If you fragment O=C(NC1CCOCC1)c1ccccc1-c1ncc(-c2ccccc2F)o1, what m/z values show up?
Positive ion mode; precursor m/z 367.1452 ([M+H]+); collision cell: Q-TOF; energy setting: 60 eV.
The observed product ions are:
mz,intensity,formula
76.031,186,C6H4+
77.038,62,C6H5+
104.026,999,
123.025,65,
183.061,80,
190.066,61,C14H8N+
211.056,44,
266.062,68,C16H9FNO2+
